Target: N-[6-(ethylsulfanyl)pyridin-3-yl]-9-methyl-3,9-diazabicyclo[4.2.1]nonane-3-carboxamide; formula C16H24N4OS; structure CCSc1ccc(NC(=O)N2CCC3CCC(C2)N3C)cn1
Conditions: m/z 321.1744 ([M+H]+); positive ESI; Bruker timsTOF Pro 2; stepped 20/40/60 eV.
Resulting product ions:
HIGH (over 30%) at m/z 141.1389 [C8H17N2+],167.1183 [C9H15N2O+],181.0434 [C8H9N2OS+].
MID (5 to 30%) at m/z 79.0544 [C6H7+],81.0703 [C6H9+],96.0811 [C6H10N+],98.0968 [C6H12N+],99.0555 [C4H7N2O+],111.0555,113.0714,113.1076 [C6H13N2+],119.0244 [C6H3N2O+],125.0712,153.0122 [C6H5N2OS+],321.1748 [C16H25N4OS+].
LOW (up to 5%) at m/z 82.0653 [C5H8N+],110.0964 [C7H12N+],139.1230 [C8H15N2+],152.0947 [C8H12N2O+],183.0399.
